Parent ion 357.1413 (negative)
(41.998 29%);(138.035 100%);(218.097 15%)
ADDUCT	[M-H]-
FORMULA	C20H20F2N2O2
NAME	3-fluoro-N-[4-[(3-fluorobenzoyl)amino]cyclohexyl]benzamide
SMILES	c1(C(=O)NC2CCC(NC(=O)c3cccc(F)c3)CC2)cccc(F)c1
INSTRUMENT	Orbitrap ID-X
COLLISION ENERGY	30% (normalized)
